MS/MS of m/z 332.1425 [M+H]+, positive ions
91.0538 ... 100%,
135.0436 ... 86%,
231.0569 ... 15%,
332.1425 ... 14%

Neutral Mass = 331.1354
Candidate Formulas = C17H21N3O2S (-0.7 ppm), C15H15F2N7 (-1.4 ppm), C25H17N (-2.6 ppm); 26 CHNOPSFCl formulas within 5 ppm
Formula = C17H21N3O2S
Fragments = 135.0436 C8H7O2+, 91.0538 C7H7+
Smiles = CCc1nnc(C2CCN(C(=O)c3ccccc3OC)CC2)s1
Instrument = Orbitrap ID-X
Collision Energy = NCE 20%
